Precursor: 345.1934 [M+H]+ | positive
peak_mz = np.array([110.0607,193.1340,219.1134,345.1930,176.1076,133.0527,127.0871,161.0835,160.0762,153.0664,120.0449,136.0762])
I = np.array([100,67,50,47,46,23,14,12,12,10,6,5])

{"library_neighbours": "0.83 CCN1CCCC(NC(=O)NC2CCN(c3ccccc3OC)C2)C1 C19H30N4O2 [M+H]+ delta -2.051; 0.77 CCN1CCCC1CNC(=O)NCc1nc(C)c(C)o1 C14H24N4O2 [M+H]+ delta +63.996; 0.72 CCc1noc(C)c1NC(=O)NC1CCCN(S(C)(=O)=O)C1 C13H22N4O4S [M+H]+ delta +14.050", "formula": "C18H24N4O3", "fragments": "219.1134 C12H15N2O2+, 193.1340 C11H17N2O+, 176.1076 C11H14NO+, 127.0871 C6H11N2O+, 110.0607 C6H8NO+", "rdbe": "9", "groups": "methoxy, aniline nitrogen, urea, benzene ring, pyrrolidine", "smiles": "o1c(CNC(=O)NC2CCN(c3ccccc3OC)C2)nc(C)c1C", "instrument": "Bruker timsTOF Pro 2", "collision_energy": "stepped 20/40/60 eV", "ccs": "185.8"}
